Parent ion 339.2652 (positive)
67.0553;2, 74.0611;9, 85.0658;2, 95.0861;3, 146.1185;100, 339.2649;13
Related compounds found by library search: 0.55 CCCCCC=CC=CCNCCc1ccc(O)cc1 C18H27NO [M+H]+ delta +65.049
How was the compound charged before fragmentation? [M+H]+
Theoretical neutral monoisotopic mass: 338.2569
Formula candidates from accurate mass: C16H35FN2O4 (-0.5 ppm), C19H34N2O3 (+2.9 ppm), C17H36F2N2S (+3.5 ppm), C13H35N6O2P (+5.9 ppm), C16H36ClFN4 (-9.8 ppm); 13 CHNOPSFCl formulas within 10 ppm
Identify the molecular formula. C19H34N2O3
Formula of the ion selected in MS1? C19H35N2O3+
Substructures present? alcohol; urea
What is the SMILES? C1CCCCC12CCC(NC(=O)N(CCO)C1CCOCC1)CC2
Instrument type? Bruker timsTOF Pro 2
Collision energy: stepped 20/40/60 eV
Collision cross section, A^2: 190.6
